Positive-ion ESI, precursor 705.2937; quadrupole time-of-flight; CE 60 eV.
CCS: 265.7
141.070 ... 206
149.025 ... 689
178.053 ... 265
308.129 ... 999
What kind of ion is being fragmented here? [2M+H]+
Q: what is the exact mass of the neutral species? 352.1423
Which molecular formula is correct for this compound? C20H20N2O4
Moieties: carboxylic acid, amide, benzene ring, piperidine
Please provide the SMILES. c1cccc(C2(C(N)=O)CCN(C(=O)c3ccc(C(=O)O)cc3)CC2)c1
